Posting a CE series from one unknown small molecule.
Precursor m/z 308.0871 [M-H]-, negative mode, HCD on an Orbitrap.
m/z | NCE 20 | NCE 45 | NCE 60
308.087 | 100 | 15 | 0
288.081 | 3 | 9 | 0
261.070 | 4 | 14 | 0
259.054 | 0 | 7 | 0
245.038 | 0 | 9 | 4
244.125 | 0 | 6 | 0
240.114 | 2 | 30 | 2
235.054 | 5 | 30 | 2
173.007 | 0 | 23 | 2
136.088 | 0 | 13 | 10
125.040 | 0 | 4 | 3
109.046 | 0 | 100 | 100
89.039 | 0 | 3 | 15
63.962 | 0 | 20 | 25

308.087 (C14H15FN3O2S-) rules the low-energy spectrum, and 109.046 (C7H6F-) rules the high-energy one.
Major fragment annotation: 261.070 C13H13N2O2S-, 173.007 C7H6FO2S-, 136.088 C7H10N3-, 109.046 C7H6F-, 89.039 C7H5-, 63.962 O2S-
Neutral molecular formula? C14H16FN3O2S
Structure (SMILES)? Cc1ccc(S(=O)(=O)Nc2c3c(nn2C)CCC3)c(F)c1
